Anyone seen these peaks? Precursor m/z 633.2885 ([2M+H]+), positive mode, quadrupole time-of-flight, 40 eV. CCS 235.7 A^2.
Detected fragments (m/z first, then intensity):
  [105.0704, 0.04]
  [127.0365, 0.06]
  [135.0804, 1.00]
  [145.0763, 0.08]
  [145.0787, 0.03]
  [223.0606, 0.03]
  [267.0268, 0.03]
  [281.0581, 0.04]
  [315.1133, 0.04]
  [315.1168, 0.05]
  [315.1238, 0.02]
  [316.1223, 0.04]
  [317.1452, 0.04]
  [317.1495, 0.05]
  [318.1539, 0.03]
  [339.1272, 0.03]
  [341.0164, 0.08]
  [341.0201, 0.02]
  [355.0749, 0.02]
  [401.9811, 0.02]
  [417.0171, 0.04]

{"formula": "C15H19F3N2O2", "groups": "lactam, methoxy, secondary amine, benzene ring, trifluoromethyl", "smiles": "COc1cc(CNC2CCN(CC(F)(F)F)C2=O)ccc1C"}
